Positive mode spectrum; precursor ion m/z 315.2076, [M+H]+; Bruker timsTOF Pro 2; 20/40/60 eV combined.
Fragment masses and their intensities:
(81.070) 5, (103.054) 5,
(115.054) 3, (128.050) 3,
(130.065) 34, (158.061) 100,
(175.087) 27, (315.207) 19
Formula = C19H26N2O2
Smiles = CC(CO)(NCc1cc2ccccc2nc1O)C1CCCCC1
